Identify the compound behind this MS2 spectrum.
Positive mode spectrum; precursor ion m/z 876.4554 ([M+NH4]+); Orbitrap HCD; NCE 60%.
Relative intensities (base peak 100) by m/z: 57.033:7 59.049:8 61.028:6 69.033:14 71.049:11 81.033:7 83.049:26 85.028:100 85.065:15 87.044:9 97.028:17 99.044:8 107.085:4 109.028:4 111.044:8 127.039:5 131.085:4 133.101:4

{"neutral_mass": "858.4249", "precursor_ion": "C42H70NO18+", "fragments": "99.044 C5H7O2+; 97.028 C5H5O2+; 87.044 C4H7O2+; 85.065 C5H9O+; 85.028 C4H5O2+; 83.049 C5H7O+; 71.049 C4H7O+; 69.033 C4H5O+", "formula": "C42H66O18", "rdbe": "10", "class": "Lipids and lipid-like molecules > Steroids and steroid derivatives > Steroid lactones", "np_class": "Terpenoids; Steroids", "groups": "lactone, alcohol, methoxy, glycoside, steroid-type tetracycle", "smiles": "COC1C(O)C(OC2CCC3(C)C(CCC4C3CCC3(C)C(C5=CC(=O)OC5)CCC43O)C2)OC(C)C1OC1OC(COC2OC(CO)C(O)C(O)C2O)C(O)C(O)C1O", "name": "Thevetin B", "main_family": "Apocynaceae"}
